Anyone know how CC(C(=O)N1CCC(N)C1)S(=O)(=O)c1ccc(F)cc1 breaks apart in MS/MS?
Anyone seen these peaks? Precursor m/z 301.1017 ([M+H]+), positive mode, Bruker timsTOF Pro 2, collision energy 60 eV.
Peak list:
#1 68.050; 19.0%
#2 69.058; 2.9%
#3 70.066; 9.2%
#4 71.061; 4.5%
#5 74.016; 7.2%
#6 75.024; 16.0%
#7 85.077; 34.8%
#8 87.092; 2.3%
#9 95.030; 100.0%
#10 96.082; 2.4%
#11 103.055; 7.7%
#12 115.002; 4.0%
#13 123.025; 5.6%
#14 123.036; 4.4%
#15 123.061; 4.5%
#16 142.997; 2.5%
Ion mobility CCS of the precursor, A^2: 165.1
